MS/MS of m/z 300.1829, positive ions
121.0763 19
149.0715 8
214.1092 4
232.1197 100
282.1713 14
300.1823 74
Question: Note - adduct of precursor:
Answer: [M+H]+
Question: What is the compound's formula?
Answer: C16H21N5O
Question: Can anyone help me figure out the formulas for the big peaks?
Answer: 282.1713 C16H20N5+, 232.1197 C11H14N5O+, 214.1092 C11H12N5+, 149.0715 C8H9N2O+, 121.0763 C7H9N2+
Question: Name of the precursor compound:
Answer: N-[1-(1-cyclopropylethyl)-1H-pyrazol-5-yl]-4-(dimethylamino)pyridine-2-carboxamide
Question: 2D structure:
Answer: CC(C1CC1)n1nccc1NC(=O)c1cc(N(C)C)ccn1
Question: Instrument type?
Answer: Bruker timsTOF Pro 2
Question: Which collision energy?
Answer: 20 eV
